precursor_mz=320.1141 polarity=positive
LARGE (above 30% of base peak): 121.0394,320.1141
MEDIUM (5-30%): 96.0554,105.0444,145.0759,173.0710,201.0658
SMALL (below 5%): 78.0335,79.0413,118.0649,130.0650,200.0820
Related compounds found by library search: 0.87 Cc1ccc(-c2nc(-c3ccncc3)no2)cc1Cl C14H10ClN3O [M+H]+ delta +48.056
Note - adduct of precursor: [M+H]+
Neutral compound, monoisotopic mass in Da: 319.1069
Formula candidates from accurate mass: C17H13N5O2 (-0.3 ppm), C16H17NO6 (+3.9 ppm), C14H14FN5O3 (-3.9 ppm); 26 CHNOPSFCl formulas within 5 ppm
Provide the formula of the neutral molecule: C17H13N5O2
Structure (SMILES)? Cc1c[nH]c(=O)n1-c1ccc(-c2nc(-c3cccnc3)no2)cc1
Which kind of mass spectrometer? Orbitrap ID-X, MSn scans merged into one pseudo-MS2
Collision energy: stepped or merged NCE 15/20/40/60
